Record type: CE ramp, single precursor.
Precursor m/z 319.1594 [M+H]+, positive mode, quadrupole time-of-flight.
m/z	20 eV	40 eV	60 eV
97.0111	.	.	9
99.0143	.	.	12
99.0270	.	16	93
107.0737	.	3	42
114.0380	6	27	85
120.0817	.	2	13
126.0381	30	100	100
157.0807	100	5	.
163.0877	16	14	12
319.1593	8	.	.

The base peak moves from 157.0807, C7H13N2S+, at the lowest energy to 126.0381, C6H8NS+, at the highest.
FRAGMENTS	163.0877 C9H11N2O+, 157.0807 C7H13N2S+, 126.0381 C6H8NS+, 120.0817 C8H10N+, 114.0380 C5H8NS+, 107.0737 C7H9N+, 99.0143 C4H5NS+
FORMULA	C16H22N4OS
SMILES	CCc1cnc(CN(C)C(=O)NCCc2ccc(C)nc2)s1
